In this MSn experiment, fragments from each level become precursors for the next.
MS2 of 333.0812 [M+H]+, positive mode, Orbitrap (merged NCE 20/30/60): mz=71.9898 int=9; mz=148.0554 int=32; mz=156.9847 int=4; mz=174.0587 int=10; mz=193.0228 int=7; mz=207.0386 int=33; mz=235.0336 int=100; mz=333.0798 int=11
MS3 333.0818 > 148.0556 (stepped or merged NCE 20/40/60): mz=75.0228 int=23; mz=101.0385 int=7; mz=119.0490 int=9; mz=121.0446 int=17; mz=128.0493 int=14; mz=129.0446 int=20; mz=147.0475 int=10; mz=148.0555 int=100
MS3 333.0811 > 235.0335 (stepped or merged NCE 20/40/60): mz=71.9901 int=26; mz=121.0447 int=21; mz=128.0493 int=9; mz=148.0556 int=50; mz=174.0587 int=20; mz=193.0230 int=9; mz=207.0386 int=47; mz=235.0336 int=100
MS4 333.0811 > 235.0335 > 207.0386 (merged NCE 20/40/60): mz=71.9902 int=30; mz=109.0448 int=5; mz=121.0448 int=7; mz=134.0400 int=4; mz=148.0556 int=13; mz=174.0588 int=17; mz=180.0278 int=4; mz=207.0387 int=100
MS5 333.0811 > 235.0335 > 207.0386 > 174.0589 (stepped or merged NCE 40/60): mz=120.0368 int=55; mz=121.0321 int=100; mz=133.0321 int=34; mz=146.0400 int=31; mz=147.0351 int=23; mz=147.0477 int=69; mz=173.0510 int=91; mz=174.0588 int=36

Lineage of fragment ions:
C15H14FN4O2S+ -(C4H6N2O)-> C11H8FN2OS+ -(CO)-> C10H8FN2S+ -(HS)-> C10H7FN2+
{"formula": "C15H13FN4O2S", "smiles": "Cc1cc(NC(=O)CSc2nccn2-c2ccc(F)cc2)no1"}
